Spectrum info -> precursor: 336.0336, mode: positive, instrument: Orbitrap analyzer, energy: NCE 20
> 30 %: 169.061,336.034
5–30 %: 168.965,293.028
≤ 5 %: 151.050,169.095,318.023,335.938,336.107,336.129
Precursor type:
[M+H]+
State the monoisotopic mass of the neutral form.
335.0269
Predicted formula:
C14H14BrN3O2
Major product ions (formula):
168.965 C7H6Br+, 151.050 C7H7N2O2+
Number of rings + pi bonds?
9
Compound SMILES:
c1ccc(CNC(=O)c2cn3c(n2)COCC3)cc1Br
What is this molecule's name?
N-[(3-BROMOPHENYL)METHYL]-5H,6H,8H-IMIDAZO[2,1-C][1,4]OXAZINE-2-CARBOXAMIDE
